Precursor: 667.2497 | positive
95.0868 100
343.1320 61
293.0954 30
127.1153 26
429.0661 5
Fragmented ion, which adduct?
[2M+H]+
MolecularFormula:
C16H14F3N5
Assigned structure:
Cc1cnn(C2CN(c3nc(C(F)(F)F)nc4ccccc34)C2)c1
MS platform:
Bruker timsTOF Pro 2
Which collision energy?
40 eV
CCS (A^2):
246.0
